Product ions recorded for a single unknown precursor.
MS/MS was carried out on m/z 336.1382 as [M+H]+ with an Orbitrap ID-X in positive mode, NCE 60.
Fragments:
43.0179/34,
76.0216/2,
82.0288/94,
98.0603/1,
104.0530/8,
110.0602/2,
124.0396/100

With [M+H]+ as the ion type, we get M = 336.1382 - 1.0073 = 335.1309.
Exam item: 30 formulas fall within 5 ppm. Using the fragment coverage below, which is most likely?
C16H21N3O3S +1.7 ppm, 100%
C13H22FN3O4S -1.7 ppm, 100%
C14H26NO4PS -3.3 ppm, 100%
Tied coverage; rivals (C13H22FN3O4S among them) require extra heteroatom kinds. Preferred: C16H21N3O3S, +1.7 ppm, RDBE 8.
Observed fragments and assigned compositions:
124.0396 C6H6NO2+, loss of C10H16N2OS
104.0530 C4H10NS+, loss of C12H12N2O3
82.0288 C4H4NO+, loss of C12H18N2O2S
43.0179 C2H3O+, loss of C14H19N3O2S
Candidate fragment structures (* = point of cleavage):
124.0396 *C(=O)c1c(C)noc1C
104.0530 *N1CCSCC1
Structure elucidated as Cc1noc(C)c1C(=O)NCC(c1ccoc1)N1CCSCC1; its formula is C16H21N3O3S.
